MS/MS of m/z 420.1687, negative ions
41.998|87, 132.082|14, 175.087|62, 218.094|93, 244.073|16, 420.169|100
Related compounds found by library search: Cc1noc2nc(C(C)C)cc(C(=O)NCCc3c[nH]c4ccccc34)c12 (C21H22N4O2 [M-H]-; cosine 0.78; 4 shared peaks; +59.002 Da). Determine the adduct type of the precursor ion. [M-H]-. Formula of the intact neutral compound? C22H23N5O4. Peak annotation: 244.073 C12H10N3O3-; 218.094 C11H12N3O2-; 175.087 C10H11N2O-; 132.082 C9H10N-; 41.998 CNO-. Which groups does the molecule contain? lactam, imide, urea, benzene ring. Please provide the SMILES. CC1(c2ccc(CNC(=O)Nc3ccc(N4CCCC4=O)cc3)cc2)NC(=O)NC1=O. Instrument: Orbitrap ID-X. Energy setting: stepped or merged NCE 20/30/45/60.
